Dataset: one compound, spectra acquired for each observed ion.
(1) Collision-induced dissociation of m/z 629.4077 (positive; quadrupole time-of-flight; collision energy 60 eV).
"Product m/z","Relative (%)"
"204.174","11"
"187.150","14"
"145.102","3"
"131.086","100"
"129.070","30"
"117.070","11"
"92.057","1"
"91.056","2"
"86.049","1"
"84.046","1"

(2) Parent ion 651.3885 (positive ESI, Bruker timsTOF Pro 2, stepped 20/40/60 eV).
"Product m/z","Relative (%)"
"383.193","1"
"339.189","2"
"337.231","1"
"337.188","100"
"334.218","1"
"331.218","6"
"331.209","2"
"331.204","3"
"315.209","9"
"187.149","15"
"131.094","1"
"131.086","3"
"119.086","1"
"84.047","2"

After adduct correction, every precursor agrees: 314.2002 from 629.4077 as [2M+H]+; 314.1996 from 651.3885 as [2M+Na]+.
Question: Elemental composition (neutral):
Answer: C19H26N2O2
Question: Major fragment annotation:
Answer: from the [2M+H]+ precursor, 204.174 C14H22N+, 187.150 C14H19+, 131.086 C10H11+, 129.070 C10H9+, 117.070 C9H9+
Question: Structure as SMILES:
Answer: CC(C)Cc1ccc(C(NC(=O)C2CCC(=O)N2)C2CC2)cc1
